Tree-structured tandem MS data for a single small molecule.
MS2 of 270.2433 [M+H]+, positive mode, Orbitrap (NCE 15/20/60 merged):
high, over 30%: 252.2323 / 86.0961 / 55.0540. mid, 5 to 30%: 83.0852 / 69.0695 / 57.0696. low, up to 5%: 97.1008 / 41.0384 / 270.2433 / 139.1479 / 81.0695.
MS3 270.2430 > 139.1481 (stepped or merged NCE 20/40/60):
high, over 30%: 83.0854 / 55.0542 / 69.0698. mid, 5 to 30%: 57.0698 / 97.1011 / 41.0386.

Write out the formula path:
C16H32NO2+ -(C6H13NO2)-> C10H19+
{"formula": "C16H31NO2", "smiles": "CC(O)(CC)CNC(=O)C1CCC(CCCC)CC1"}
